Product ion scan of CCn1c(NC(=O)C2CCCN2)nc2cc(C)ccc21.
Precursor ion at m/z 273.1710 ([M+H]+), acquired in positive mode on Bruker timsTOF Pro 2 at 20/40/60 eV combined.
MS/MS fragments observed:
ProductMz	int	assignment
70.0662	0.08	C4H8N+
133.0646	0.07
146.0719	0.10	C8H8N3+
147.0798	0.14
148.0876	0.17	C8H10N3+
176.1191	1.00	C10H14N3+
273.1718	0.51	C15H21N4O+
